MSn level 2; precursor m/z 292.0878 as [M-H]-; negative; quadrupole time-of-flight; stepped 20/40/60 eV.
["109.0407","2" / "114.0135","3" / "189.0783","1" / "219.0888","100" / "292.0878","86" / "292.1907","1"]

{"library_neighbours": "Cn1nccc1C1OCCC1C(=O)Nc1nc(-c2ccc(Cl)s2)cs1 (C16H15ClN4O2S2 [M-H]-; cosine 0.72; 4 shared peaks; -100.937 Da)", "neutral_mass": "293.0946", "formula": "C12H15N5O2S", "smiles": "n1nc(NC(=O)C2CCOC2c2cnn(C)c2)sc1C"}
